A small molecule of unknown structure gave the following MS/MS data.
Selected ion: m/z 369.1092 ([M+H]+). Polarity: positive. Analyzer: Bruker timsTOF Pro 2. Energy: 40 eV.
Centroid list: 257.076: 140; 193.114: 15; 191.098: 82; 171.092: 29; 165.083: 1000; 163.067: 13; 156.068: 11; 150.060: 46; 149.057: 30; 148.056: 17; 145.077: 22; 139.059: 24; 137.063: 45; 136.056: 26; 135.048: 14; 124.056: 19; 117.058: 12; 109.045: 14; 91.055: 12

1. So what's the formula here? C17H18F2N2O3S
2. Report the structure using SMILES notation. O=S1(=O)CCCN1c1ccc(F)c(NCCOc2ccccc2F)c1
3. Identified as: 2-(4-fluoro-3-{[2-(2-fluorophenoxy)ethyl]amino}phenyl)-1lambda6,2-thiazolidine-1,1-dione
